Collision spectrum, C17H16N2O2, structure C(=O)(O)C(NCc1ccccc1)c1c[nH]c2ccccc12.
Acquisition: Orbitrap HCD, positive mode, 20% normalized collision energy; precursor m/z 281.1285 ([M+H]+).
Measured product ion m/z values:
m/z: 91.0539, 108.0805, 146.0600, 174.0551
Intensity: 7, 9, 4, 100
